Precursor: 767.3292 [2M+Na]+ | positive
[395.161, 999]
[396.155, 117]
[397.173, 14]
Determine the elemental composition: C20H24N2O5
Instrument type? Bruker timsTOF Pro 2
CE: 20 eV
Collision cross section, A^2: 263.6
